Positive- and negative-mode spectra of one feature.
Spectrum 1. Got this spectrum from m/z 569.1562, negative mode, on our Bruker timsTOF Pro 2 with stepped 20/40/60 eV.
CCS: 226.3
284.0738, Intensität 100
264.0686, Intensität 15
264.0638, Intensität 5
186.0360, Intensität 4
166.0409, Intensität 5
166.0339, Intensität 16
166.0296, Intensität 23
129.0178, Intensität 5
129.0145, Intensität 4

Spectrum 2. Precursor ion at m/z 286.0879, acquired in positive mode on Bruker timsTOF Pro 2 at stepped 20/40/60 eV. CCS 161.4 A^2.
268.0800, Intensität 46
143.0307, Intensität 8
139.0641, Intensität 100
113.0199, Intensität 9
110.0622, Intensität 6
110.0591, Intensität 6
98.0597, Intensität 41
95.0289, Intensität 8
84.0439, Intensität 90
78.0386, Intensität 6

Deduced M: 285.0817 from 569.1562 as [2M-H]-, 285.0806 from 286.0879 as [M+H]+.
Assigned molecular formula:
C13H13F2NO4
Fragmentation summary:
from the [2M-H]- precursor, 284.0738 C13H12F2NO4-
Name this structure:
(1s,3s)-3-[2-(2,4-difluorophenoxy)acetamido]cyclobutane-1-carboxylic acid
Predicted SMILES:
O=C(COc1ccc(F)cc1F)NC1CC(C(=O)O)C1
